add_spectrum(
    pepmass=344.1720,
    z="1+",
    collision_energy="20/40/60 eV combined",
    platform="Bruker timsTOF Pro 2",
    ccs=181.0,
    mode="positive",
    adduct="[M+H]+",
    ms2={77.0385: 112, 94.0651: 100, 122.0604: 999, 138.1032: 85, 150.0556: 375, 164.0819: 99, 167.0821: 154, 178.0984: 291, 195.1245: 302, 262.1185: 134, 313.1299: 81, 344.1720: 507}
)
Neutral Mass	343.1644
Precursor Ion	C17H22N5O3+
Fragments	195.1245 C9H15N4O+, 178.0984 C9H12N3O+, 167.0821 C8H11N2O2+, 150.0556 C8H8NO2+, 122.0604 C7H8NO+
Formula	C17H21N5O3
Rdbe	10
Groups	amide, lactam, methoxy, pyridine, pyrazole
Smiles	N1(C)C(=O)CC(NC(=O)Cc2cccc(OC)n2)C1c1ccnn1C
